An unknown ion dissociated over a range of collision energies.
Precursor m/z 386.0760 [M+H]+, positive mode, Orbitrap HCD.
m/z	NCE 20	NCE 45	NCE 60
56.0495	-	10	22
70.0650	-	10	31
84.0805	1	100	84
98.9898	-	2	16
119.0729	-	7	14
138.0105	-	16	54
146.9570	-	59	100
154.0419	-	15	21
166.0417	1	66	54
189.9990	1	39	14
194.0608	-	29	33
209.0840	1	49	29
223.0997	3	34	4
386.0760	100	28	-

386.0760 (C16H21ClN3O2S2+) rules the low-energy spectrum, and 146.9570 (C4H3O2S2+) rules the high-energy one.
1. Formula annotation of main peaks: 223.0997 C12H16ClN2+, 209.0840 C11H14ClN2+, 189.9990 C6H8NO2S2+, 166.0417 C9H9ClN+, 154.0419 C8H9ClN+, 146.9570 C4H3O2S2+, 138.0105 C7H5ClN+, 119.0729 C8H9N+
2. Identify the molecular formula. C16H20ClN3O2S2
3. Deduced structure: O=S(=O)(NCCN1CCN(c2ccc(Cl)cc2)CC1)c1cccs1
